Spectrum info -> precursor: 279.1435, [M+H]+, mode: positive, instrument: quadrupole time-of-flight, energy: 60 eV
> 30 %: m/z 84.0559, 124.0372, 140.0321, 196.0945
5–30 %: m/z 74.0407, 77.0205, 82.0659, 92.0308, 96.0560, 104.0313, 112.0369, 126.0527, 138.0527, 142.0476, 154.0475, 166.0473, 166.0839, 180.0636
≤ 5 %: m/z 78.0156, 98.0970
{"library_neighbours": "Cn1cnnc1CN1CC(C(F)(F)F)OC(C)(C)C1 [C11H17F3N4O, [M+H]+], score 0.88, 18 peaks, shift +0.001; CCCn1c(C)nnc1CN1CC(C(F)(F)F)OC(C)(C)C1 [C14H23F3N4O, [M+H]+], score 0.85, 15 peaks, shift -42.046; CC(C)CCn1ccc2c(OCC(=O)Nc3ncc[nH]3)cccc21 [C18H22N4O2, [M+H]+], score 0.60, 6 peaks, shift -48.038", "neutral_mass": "278.1354", "formula": "C11H17F3N4O", "groups": "tertiary amine, morpholine, trifluoromethyl", "smiles": "Cn1nncc1CN1CC(C(F)(F)F)OC(C)(C)C1", "name": "2,2-dimethyl-4-[(1-methyl-1H-1,2,3-triazol-5-yl)methyl]-6-(trifluoromethyl)morpholine"}
